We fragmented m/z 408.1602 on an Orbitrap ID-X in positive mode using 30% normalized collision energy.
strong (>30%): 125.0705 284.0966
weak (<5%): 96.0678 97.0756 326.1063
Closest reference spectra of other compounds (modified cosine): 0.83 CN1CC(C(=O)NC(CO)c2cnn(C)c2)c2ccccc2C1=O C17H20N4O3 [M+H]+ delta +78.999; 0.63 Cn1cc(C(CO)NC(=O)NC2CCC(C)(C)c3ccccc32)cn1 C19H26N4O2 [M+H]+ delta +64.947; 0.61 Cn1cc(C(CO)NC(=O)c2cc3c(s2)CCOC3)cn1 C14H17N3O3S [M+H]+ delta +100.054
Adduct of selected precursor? [M+H]+
Calc. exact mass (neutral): 407.1528
Candidate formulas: C20H27ClN3O2P (0.0 ppm), C20H21N7OS (+0.2 ppm), C21H27Cl2N3O (-0.5 ppm), C24H22FNO4 (-0.9 ppm), C13H24F3N3O8 (+3.4 ppm); 68 CHNOPSFCl formulas within 5 ppm
Deduce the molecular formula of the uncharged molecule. C20H21N7OS
Proposed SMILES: C1CCc2c(sc3nc(-c4cnccn4)nc(NC(CO)c4cnn(C)c4)c23)C1
